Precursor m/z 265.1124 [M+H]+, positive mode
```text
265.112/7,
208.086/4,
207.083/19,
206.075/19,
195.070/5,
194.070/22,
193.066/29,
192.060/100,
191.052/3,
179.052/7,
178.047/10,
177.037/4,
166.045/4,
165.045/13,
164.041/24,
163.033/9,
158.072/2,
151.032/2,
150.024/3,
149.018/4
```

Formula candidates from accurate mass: C12H16N4OS (+2.4 ppm), C8H16N4O6 (-7.0 ppm), C13H17N2O2P (+8.9 ppm); 20 CHNOPSFCl formulas within 10 ppm. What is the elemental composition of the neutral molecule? C12H16N4OS. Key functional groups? amide; thiophene; pyrimidine. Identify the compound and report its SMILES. CCc1cc2c(N(C)CC(=O)NC)ncnc2s1. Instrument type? Bruker timsTOF Pro 2. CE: 40 eV. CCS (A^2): 159.3.
